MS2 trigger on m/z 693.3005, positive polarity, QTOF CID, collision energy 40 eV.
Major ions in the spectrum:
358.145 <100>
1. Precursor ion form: [2M+Na]+
2. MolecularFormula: C18H25NO3S
3. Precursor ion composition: C36H50N2NaO6S2+
4. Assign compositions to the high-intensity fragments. 358.145 C18H25NNaO3S+
